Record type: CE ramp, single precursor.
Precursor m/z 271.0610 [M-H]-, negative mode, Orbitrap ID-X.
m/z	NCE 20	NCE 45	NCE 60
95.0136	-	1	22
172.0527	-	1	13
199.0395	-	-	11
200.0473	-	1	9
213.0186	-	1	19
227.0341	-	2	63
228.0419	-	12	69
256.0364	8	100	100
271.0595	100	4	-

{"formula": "C15H12O5", "smiles": "COc1cc(O)c2c(=O)c3c(C)cc(O)cc3oc2c1", "name": "Griseoxanthone C", "main_family": "Trichocomaceae"}
